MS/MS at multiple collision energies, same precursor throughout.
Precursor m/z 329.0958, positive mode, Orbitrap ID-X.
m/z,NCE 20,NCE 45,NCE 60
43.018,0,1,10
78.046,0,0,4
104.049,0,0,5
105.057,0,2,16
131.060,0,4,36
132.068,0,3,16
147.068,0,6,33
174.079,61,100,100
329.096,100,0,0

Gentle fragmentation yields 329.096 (C17H17N2O3S+) as the main ion, while stronger fragmentation makes 174.079 (C10H10N2O+) the main ion.
Q: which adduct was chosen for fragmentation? [M+H]+. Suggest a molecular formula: C17H16N2O3S. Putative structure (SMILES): o1c(-c2ccc(NS(=O)(=O)c3ccccc3C)cc2)cnc1C.
